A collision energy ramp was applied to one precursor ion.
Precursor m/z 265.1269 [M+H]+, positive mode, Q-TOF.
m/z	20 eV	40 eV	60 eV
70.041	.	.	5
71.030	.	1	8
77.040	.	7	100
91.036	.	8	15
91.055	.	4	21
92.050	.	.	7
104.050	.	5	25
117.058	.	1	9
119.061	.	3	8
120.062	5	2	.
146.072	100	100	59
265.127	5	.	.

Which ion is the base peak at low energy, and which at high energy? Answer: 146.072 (C8H8N3+) and 77.040 (C6H5+), respectively.
{"formula": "C13H14F2N4", "smiles": "FC1(F)CC1CNCc1nncn1-c1ccccc1", "name": "[(2,2-difluorocyclopropyl)methyl][(4-phenyl-4H-1,2,4-triazol-3-yl)methyl]amine"}
